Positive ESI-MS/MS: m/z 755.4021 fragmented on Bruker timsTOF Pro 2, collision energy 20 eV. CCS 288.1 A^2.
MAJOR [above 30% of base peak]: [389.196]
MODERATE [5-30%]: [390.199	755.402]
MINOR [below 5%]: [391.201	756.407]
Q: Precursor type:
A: [2M+Na]+
Q: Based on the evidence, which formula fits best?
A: C21H26N4O2
Q: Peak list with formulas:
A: 389.196 C21H26N4NaO2+
Q: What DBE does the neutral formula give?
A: 11
